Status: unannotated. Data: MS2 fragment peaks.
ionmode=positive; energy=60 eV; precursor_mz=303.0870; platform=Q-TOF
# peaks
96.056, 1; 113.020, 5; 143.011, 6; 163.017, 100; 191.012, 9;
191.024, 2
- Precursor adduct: [M+H]+
- Anyone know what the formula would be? C12H10F4N4O
- Structure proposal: Cc1nc(CNC(=O)c2ccc(F)c(C(F)(F)F)c2)n[nH]1
- Compound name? 4-fluoro-N-[(5-methyl-1H-1,2,4-triazol-3-yl)methyl]-3-(trifluoromethyl)benzamide
